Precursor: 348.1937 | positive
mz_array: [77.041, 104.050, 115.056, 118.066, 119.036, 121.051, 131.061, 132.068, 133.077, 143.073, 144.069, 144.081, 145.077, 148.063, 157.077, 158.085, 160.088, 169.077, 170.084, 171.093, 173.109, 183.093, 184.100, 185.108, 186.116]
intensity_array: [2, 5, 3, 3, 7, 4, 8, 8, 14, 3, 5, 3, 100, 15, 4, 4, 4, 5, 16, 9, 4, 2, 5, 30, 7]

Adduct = [M+H]+
Candidate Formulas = C19H21N7 (+1.7 ppm), C14H29F3NO3P (+7.8 ppm), C16H25N7S (-8.0 ppm); 37 CHNOPSFCl formulas within 10 ppm
Formula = C19H21N7
Name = N-[(1-cyclopropyl-2-methyl-1H-1,3-benzodiazol-5-yl)methyl]-9-ethyl-9H-purin-6-amine
Smiles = C1CC1n1c(C)nc2cc(CNc3ncnc4c3ncn4CC)ccc21
Instrument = Bruker timsTOF Pro 2
Collision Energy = 60 eV
Ccs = 192.4
